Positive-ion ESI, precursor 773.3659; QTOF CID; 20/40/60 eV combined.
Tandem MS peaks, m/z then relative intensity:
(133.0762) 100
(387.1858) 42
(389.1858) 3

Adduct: [2M+H]+
Neutral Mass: 386.1776
Formula: C20H26N4O2S
Smiles: Cc1ccc(S(=O)(=O)N2CCC(NCc3cc(C#N)n(C)c3C)CC2)cc1
